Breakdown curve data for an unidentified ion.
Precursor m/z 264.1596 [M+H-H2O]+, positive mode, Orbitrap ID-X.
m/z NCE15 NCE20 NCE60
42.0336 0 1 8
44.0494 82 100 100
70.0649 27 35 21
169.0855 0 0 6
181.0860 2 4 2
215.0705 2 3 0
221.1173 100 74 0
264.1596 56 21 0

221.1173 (C13H17O3+) rules the low-energy spectrum, and 44.0494 (C2H6N+) rules the high-energy one.
{"formula": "C15H23NO4", "smiles": "COc1cc(OC)c(C2CCN(C)CC2O)c(OC)c1"}
